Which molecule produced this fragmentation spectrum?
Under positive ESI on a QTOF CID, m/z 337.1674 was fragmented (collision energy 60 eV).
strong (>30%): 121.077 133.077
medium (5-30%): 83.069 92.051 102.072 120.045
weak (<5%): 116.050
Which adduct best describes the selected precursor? [M+H]+. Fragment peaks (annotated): 133.077 C5H10FN2O+; 120.045 C7H6NO+; 116.050 C8H6N+; 102.072 C5H9FN+. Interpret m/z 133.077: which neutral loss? C11H12N2O2. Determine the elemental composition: C16H21FN4O3. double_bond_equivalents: 8. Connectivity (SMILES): CN1C(=O)COC(C(=O)NCC2CC(F)CN2)C1c1cccnc1.
